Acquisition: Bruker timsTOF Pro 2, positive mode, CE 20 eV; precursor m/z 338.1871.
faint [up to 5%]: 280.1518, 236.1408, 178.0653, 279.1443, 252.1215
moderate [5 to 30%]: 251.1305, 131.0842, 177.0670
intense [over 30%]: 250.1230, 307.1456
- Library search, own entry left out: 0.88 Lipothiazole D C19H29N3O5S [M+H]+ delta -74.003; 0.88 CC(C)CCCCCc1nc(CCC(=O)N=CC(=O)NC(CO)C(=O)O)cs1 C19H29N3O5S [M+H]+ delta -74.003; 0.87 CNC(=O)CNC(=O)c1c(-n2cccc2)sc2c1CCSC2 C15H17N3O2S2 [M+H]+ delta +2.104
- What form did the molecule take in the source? [M+H]+
- Formula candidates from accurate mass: C20H23N3O2 (+2.4 ppm), C18H28NO3P (-2.5 ppm), C12H24F5N3O2 (+2.8 ppm), C19H28ClNO2 (-3.1 ppm); 30 CHNOPSFCl formulas within 10 ppm
- Formula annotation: C20H23N3O2
- Neutral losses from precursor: CH5N (methylamine) to 307.1456
- SMILES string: O=C(CNC(=O)c1cccc(NC2CC(c3ccccc3)C2)c1)NC
